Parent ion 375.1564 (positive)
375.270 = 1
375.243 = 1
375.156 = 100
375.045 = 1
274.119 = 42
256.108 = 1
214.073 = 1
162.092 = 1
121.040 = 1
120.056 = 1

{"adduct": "[M+H]+", "formula": "C20H18N6O2", "class": "Anilides", "groups": "amide, benzene ring, pyridine, imidazole", "smiles": "Cc1ccc(C)c(NC(=O)Cn2cnc(-c3noc(-c4ccncc4)n3)c2)c1", "instrument": "Orbitrap ID-X", "collision_energy": "NCE 20"}
